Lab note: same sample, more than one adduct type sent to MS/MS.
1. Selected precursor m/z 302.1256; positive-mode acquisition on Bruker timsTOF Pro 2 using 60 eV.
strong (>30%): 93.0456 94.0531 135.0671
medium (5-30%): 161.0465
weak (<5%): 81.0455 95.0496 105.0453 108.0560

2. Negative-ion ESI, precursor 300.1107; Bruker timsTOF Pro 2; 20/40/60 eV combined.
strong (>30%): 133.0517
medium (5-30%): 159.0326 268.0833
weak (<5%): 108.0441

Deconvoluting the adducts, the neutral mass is 301.1183 from 302.1256 as [M+H]+; 301.1180 from 300.1107 as [M-H]-.
What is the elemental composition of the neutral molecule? C14H15N5O3
What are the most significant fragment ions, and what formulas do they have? from the [M+H]+ precursor, 161.0465 C7H5N4O+, 135.0671 C6H7N4+, 94.0531 C5H6N2+, 93.0456 C5H5N2+
Connectivity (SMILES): COCC(NC(=O)Nc1nnc2ccccn12)c1ccco1
Compound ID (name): 1-[1-(furan-2-yl)-2-methoxyethyl]-3-{[1,2,4]triazolo[4,3-a]pyridin-3-yl}urea
